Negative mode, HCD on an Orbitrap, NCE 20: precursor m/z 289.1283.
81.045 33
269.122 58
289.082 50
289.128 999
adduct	[M-H]-
candidate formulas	C12H17F3N4O (+0.5 ppm), C14H23FO3S (+1.3 ppm), C10H22N6S2 (+2.9 ppm), C8H19N8O2P (-4.4 ppm); 9 CHNOPSFCl formulas within 5 ppm
formula	C12H17F3N4O
precursor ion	C12H16F3N4O-
fragments	269.122 C12H15F2N4O-, 81.045 C4H5N2-
smiles	Cc1ncc(C(=O)NC2CCN(CC(F)(F)F)CC2)[nH]1
